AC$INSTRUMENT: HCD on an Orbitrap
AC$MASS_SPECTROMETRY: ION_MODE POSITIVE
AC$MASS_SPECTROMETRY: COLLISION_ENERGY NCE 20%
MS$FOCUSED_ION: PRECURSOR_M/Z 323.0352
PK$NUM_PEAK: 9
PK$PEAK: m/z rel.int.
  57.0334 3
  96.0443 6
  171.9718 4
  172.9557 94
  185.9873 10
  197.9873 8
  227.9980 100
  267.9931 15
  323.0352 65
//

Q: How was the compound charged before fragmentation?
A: [M+H]+
Q: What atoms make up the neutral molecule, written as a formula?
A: C15H12Cl2N2O2
Q: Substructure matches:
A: amide, benzene ring, pyridine, aryl chloride
Q: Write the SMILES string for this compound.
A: O=C(c1ccc(Cl)cc1Cl)N1CC(Oc2ccncc2)C1
